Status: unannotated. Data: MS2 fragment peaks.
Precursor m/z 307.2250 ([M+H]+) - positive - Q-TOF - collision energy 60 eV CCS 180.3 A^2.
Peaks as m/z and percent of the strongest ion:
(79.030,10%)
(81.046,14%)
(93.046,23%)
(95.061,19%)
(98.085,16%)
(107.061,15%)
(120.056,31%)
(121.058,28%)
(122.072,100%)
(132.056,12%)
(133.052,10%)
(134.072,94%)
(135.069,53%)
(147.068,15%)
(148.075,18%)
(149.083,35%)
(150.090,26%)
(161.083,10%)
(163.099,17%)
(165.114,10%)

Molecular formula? C15H26N6O
Give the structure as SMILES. CC(C)NC(=O)CN1CCN(c2nccnc2N(C)C)CC1
